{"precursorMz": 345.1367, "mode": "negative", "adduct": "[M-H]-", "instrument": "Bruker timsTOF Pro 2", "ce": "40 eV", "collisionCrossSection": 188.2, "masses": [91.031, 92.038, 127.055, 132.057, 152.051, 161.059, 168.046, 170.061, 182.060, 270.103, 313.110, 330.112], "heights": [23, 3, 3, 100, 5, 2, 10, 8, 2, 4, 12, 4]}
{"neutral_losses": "CH3 (a methyl radical) to 330.112, CH4O (methanol) to 313.110", "formula": "C20H18N4O2", "smiles": "c1(OC)ccc2ccccc2c1CNC(=O)c1ccc2nnc(C)n2c1", "name": "N-[(2-methoxynaphthalen-1-yl)methyl]-3-methyl-[1,2,4]triazolo[4,3-a]pyridine-6-carboxamide"}
